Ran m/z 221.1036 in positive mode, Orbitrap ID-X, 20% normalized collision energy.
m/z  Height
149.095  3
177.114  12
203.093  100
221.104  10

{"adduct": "[M+H]+", "formula": "C10H12N4O2", "smiles": "Cc1cnn(-c2c(C(=O)O)c(C)nn2C)c1"}
